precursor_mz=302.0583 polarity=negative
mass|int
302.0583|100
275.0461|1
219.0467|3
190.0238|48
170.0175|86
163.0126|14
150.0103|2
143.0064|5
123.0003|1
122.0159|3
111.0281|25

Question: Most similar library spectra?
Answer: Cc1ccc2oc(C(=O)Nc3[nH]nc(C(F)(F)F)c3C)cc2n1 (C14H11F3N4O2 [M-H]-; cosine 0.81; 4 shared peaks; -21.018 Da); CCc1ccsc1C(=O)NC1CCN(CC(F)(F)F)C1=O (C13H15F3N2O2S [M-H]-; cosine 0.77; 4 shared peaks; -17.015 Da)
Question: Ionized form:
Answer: [M-H]-
Question: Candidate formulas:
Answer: C11H15Cl2N5O (+0.7 ppm), C12H12F3N3OS (+0.9 ppm), C8H14N7O2PS (-3.8 ppm), C9H19ClNO6P (+5.7 ppm), C14H10F5NO (-8.8 ppm); 55 CHNOPSFCl formulas within 10 ppm
Question: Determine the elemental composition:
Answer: C12H12F3N3OS
Question: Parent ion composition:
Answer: C12H11F3N3OS-
Question: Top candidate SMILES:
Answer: CCc1ccc(C(=O)Nc2cnn(CC(F)(F)F)c2)s1
Question: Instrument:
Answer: Bruker timsTOF Pro 2
Question: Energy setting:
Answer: 20 eV
Question: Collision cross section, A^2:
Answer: 169.4
